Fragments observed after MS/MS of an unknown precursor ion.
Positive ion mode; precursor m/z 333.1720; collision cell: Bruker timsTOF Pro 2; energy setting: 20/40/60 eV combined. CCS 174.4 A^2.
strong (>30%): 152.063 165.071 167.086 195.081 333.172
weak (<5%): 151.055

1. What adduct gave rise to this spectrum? [M+H]+
2. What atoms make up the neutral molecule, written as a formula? C20H20N4O
3. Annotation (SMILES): Cc1ccccc1-c1ccccc1C(=O)N1CCCn2nncc2C1
